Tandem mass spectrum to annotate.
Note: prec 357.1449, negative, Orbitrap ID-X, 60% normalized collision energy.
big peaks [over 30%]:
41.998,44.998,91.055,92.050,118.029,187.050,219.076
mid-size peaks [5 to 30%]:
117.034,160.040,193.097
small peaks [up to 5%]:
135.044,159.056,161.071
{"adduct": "[M+HCOO]-", "formula": "C18H20N2O3", "smiles": "COCCNC(=O)c1cccc(NC(=O)Cc2ccccc2)c1"}
